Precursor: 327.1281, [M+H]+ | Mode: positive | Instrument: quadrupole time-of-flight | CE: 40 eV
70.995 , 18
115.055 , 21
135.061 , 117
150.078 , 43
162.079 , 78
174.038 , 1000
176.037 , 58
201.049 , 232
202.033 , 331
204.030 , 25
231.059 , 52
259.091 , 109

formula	C17H18N4OS
groups	amide; benzene ring; imidazole; thiazole
smiles	O=C(Cc1csc(-c2ccccc2)n1)NCCCn1ccnc1
